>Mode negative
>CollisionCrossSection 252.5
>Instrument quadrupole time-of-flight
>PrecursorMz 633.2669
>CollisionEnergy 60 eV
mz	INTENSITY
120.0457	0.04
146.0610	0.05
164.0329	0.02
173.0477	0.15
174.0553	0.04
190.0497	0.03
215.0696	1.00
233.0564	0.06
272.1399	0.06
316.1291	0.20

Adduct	[2M-H]-
Formula	C16H19N3O4
Smiles	CC(NC(=O)c1cccc(C(=O)O)c1)c1nc(C(C)(C)C)no1
Name	3-{[1-(3-tert-butyl-1,2,4-oxadiazol-5-yl)ethyl]carbamoyl}benzoic acid
